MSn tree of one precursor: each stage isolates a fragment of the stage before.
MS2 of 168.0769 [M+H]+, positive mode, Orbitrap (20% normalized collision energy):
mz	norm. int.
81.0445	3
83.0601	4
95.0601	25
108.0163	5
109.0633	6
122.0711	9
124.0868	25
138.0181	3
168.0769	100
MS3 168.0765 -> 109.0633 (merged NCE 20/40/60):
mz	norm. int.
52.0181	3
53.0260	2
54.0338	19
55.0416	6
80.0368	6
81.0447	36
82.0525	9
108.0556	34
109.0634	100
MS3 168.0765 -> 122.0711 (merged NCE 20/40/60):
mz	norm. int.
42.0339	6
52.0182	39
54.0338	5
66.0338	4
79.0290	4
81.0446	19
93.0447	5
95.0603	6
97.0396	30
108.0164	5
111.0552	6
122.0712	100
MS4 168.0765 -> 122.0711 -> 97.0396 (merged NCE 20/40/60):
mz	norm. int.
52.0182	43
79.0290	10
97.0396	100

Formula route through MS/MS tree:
C7H10N3O2+ -(C2H3O2)-> C5H7N3+
C7H10N3O2+ -(CH2O2)-> C6H8N3+
What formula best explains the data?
C7H9N3O2
Proposed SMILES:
CN(CC(=O)O)c1cnccn1
Library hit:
2-[methyl(pyrazin-2-yl)amino]acetic acid
